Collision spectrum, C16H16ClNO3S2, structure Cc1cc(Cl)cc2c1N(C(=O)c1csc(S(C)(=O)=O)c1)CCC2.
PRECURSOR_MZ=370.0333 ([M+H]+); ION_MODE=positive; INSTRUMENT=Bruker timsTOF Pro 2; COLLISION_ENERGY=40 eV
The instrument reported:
LARGE (30-100%):
188.9678
MEDIUM (5-30%):
180.0217, 146.0966
SMALL (0-5%):
131.0736, 110.9903, 173.0832, 208.0529, 370.0337, 180.0573
CCS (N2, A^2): 180.5
